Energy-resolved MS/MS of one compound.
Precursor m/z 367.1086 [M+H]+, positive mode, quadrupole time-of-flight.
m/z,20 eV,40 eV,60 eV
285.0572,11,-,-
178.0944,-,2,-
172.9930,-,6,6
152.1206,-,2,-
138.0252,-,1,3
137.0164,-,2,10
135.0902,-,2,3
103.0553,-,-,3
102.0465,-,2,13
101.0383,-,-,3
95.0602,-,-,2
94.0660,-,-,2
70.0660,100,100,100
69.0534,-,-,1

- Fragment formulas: 285.0572 C13H15Cl2N2O+, 102.0465 C8H6+, 70.0660 C4H8N+
- Which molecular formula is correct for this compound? C17H20Cl2N4O
- Give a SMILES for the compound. CC(NC(=O)N1CCCC1c1cnn(C)c1)c1ccc(Cl)cc1Cl
